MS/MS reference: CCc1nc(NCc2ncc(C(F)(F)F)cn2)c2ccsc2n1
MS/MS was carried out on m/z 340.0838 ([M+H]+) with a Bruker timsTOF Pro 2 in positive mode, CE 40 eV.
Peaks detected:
mz,intensity
340.084,100
165.049,24
124.010,24
323.058,14
192.060,11
162.041,10
285.043,9
176.043,7
137.018,6
149.033,6
179.052,6
268.016,6
258.032,6
300.072,6
325.061,5
178.045,5
163.035,5
311.057,4
308.035,3
252.062,3
CCS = 176.9
